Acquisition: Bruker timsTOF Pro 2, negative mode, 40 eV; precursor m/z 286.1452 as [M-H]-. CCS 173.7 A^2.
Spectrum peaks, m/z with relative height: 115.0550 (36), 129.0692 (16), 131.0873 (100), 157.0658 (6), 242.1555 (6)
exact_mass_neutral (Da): 287.1521. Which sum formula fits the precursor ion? C17H20NO3-. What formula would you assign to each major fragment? 242.1555 C16H20NO-; 157.0658 C11H9O-; 131.0873 C10H11-; 129.0692 C10H9-; 115.0550 C9H7-. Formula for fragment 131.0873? C10H11-. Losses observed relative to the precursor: CO2 (carbon dioxide) to 242.1555. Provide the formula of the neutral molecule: C17H21NO3. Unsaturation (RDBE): 8. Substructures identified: carboxylic acid, amide, benzene ring, pyrrolidine. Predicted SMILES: Cc1ccccc1C1(C(=O)N2CCC(C)(C(=O)O)C2)CC1.
